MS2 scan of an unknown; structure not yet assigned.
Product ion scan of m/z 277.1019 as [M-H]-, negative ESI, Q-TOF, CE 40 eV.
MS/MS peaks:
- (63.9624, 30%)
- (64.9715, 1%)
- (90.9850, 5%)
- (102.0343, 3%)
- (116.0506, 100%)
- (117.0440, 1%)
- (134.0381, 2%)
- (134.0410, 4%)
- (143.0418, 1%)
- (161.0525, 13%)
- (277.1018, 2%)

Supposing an [M-H]- ion, M works out to 277.1019 + 1.0073 = 278.1092 Da.
Candidates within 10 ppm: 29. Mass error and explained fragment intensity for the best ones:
C12H12F2N6 +0.1 ppm, 76%
C14H18N2O2S +1.0 ppm, 99%
C7H15FN8OS +6.5 ppm, 80%
C14H15FN2O3 +9.0 ppm, 80%
C12H17F3N2S +9.8 ppm, 71%
Second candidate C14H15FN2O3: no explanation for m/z 63.9624. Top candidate C14H18N2O2S: O2S-.
C14H18N2O2S is favoured by the fragmentation data (+1.0 ppm; RDBE 7).
Consistent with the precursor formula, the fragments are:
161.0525 C6H11NO2S-, loss of C8H6N
134.0410 C5H10O2S-, loss of C9H7N2
116.0506 C8H6N-, loss of C6H11NO2S
90.9850 C2H3O2S-, loss of C12H14N2
63.9624 O2S-, loss of C14H17N2
Bond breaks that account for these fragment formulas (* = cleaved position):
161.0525 *S(=O)(=O)NC1CCCCC1
116.0506 *Cc1ccccc1C#N
The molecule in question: 1-(2-cyanophenyl)-N-cyclohexylmethanesulfonamide (C14H18N2O2S), SMILES C(#N)c1ccccc1CS(=O)(=O)NC1CCCCC1.
